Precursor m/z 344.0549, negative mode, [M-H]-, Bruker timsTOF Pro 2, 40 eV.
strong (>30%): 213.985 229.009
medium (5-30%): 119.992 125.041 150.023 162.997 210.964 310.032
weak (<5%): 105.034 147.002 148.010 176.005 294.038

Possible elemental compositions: C13H16FN3O3S2 (+1.3 ppm), C8H8F5N7O3 (+3.8 ppm), C14H9F2N7S (+3.9 ppm), C10H18Cl2FN5OS (+8.3 ppm), C9H12FN9OS2 (+9.1 ppm); 104 CHNOPSFCl formulas within 10 ppm
Based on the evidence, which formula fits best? C13H16FN3O3S2
What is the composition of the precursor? C13H15FN3O3S2-
Major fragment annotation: 310.032 C12H12N3O3S2-, 125.041 C7H6FO-
Report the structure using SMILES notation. COc1ccc(S(=O)(=O)Nc2nnc(C(C)(C)C)s2)c(F)c1
